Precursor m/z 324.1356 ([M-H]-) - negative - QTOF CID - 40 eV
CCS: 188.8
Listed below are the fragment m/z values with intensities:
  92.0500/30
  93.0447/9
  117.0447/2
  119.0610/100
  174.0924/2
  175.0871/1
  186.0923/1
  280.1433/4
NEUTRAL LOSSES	CO2 (carbon dioxide) to 280.1433
FORMULA	C18H19N3O3
SMILES	O=C(O)c1cccc(N2CCCC(C(=O)Nc3ccccc3)C2)n1
